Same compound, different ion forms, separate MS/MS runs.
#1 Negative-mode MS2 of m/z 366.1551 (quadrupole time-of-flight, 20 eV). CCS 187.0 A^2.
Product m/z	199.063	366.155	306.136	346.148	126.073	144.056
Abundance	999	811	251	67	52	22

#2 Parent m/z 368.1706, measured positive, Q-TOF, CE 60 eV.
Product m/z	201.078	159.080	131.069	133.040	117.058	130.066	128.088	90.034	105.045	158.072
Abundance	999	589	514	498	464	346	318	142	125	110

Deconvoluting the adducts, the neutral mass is 367.1624 from 366.1551 as [M-H]-, 367.1633 from 368.1706 as [M+H]+.
{"formula": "C17H20F3N5O", "fragments": "from the [M-H]- precursor, 346.148 C17H18F2N5O-, 306.136 C17H16N5O-, 199.063 C10H7N4O-, 126.073 C7H9FN-", "smiles": "CC1(C)C(C(F)(F)F)CCN1C(=O)NCc1ccnc(-n2cccn2)c1"}
